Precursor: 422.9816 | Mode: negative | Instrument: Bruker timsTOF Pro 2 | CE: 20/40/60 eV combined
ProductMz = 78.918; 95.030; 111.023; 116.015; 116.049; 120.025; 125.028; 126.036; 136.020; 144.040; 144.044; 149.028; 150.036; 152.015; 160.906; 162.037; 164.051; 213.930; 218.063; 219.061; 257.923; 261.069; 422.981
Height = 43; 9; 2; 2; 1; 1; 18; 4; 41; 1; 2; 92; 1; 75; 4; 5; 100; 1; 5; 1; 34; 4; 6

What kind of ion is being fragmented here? [M-H]-
Best-fit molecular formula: C17H14BrFN2O3S
Assign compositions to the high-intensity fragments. 257.923 C8H5BrNO2S-, 218.063 C12H9FNO2-, 164.051 C9H7FNO-, 160.906 C4H2BrS-, 152.015 C7H3FNO2-, 136.020 C7H3FNO-, 95.030 C6H4F-, 78.918 Br-
IHD? 11
Can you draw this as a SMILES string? C#CCOc1cc(F)ccc1NC(=O)C(C)NC(=O)c1ccc(Br)s1
